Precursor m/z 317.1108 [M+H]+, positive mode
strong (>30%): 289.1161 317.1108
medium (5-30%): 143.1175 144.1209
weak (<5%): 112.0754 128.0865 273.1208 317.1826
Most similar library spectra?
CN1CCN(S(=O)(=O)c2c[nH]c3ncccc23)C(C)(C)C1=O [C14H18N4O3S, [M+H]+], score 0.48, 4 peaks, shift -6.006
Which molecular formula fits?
C14H15F3N2O3
Determine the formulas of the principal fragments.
289.1161 C13H16F3N2O2+
Key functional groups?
carboxylic acid; amide; pyridine; pyrrolidine; trifluoromethyl
What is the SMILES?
CC1(C)C(C(F)(F)F)CCN1C(=O)c1ccnc(C(=O)O)c1
Instrument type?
Orbitrap ID-X
Which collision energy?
NCE 20
